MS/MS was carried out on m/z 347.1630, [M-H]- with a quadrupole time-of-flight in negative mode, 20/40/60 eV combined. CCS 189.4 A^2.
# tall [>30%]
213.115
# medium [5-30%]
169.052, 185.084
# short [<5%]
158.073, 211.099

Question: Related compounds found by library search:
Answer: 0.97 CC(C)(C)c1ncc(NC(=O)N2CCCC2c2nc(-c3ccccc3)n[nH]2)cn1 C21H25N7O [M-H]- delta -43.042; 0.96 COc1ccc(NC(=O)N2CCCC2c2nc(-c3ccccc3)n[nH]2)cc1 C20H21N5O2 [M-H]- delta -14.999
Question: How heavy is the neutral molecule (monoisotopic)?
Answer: 348.1699
Question: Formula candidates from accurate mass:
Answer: C19H20N6O (+1.2 ppm), C24H22F2 (+3.8 ppm), C16H30ClN2O2P (-8.8 ppm); 54 CHNOPSFCl formulas within 10 ppm
Question: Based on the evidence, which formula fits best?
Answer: C19H20N6O
Question: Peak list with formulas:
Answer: 213.115 C12H13N4-; 185.084 C10H9N4-; 169.052 C9H5N4-
Question: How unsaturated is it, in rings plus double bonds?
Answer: 13
Question: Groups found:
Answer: urea, benzene ring, pyridine, pyrrolidine
Question: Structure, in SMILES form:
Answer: Cc1cc(NC(=O)N2CCCC2c2nc(-c3ccccc3)n[nH]2)ccn1
